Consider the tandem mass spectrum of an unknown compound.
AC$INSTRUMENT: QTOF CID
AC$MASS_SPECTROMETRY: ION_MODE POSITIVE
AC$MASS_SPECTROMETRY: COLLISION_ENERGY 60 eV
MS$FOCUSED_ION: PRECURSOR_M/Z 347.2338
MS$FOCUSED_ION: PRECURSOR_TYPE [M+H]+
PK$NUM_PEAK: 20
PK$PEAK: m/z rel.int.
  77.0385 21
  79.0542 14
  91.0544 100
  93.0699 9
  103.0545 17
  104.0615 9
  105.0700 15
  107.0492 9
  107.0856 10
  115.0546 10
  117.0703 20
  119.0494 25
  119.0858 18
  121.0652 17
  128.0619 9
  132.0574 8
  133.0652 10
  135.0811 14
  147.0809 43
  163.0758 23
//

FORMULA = C20H30N2O3
GROUPS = amide, tertiary amine, benzene ring, piperidine
SMILES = CCOc1cc2c(cc1CN1CCC(C(=O)N(C)C)CC1)OC(C)C2
NAME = 1-[(5-ethoxy-2-methyl-2,3-dihydro-1-benzofuran-6-yl)methyl]-N,N-dimethylpiperidine-4-carboxamide
